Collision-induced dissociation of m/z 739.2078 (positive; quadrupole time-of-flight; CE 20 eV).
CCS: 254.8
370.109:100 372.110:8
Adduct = [2M+H]+
Formula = C18H18F3NO2S
